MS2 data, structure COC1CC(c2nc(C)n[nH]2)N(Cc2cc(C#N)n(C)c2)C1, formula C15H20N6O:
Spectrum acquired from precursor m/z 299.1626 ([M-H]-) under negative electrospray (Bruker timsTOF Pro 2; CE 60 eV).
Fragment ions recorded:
>30%	91.0305 [C5H3N2-] / 95.0491 [C6H7O-] / 107.0365 [C4H3N4-] / 108.0570 [C5H6N3-] / 116.0251 [C6H2N3-] / 122.0717 [C6H8N3-] / 147.0664 [C7H7N4-]
5-30%	134.0721 [C7H8N3-]
CCS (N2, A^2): 175.2
